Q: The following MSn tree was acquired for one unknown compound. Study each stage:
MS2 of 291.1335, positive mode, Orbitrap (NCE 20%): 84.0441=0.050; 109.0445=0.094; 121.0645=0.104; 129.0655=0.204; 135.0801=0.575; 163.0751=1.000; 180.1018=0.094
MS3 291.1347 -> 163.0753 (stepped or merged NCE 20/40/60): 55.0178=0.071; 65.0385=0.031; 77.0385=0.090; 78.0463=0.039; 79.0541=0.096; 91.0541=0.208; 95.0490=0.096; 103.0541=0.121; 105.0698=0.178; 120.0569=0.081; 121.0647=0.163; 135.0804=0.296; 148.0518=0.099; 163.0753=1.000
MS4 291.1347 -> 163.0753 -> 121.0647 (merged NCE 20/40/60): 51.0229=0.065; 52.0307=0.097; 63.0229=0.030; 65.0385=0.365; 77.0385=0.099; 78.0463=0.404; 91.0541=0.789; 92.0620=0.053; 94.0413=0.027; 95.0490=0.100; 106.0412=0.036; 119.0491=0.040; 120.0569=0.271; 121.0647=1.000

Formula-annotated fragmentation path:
C15H19N2O4+ -(C5H8N2O2)-> C10H11O2+ -(C2H2O)-> C8H9O+
What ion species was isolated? [M+H]+. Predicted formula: C15H18N2O4. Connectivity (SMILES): COc1cccc(CCC(=O)NC2CCC(=O)NC2=O)c1.
